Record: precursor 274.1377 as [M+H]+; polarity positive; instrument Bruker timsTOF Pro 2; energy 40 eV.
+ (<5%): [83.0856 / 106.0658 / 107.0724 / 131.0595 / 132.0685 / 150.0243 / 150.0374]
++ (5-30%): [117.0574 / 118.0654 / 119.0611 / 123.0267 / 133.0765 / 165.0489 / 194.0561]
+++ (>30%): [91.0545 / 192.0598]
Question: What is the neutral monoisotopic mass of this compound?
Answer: 273.1300
Question: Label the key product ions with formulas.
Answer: 192.0598 C9H10N3S+, 165.0489 C8H9N2S+, 91.0545 C7H7+
Question: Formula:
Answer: C15H19N3S
Question: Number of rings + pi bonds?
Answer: 8
Question: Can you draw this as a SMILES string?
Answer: Cc1ccccc1-n1cnnc1SCC1(C)CCC1
